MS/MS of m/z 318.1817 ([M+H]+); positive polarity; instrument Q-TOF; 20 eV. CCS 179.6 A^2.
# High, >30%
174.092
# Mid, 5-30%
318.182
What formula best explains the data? C17H23N3O3. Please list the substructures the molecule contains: amide; lactam; alcohol; tertiary amine; benzene ring; piperidine. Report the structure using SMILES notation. C1Cc2cc(CN3CCCC(O)(C(N)=O)C3)ccc2N(C)C1=O.
